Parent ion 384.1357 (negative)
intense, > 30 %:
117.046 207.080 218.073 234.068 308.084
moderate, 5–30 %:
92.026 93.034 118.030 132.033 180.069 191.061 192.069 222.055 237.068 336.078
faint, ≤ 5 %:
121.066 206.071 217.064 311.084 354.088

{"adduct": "[M-H]-", "formula": "C23H19N3O3", "smiles": "c1(O)nc2ccccc2nc1-c1ccccc1NC(=O)c1ccccc1OCC", "instrument": "Bruker timsTOF Pro 2", "collision_energy": "60 eV", "ccs": "200.0"}
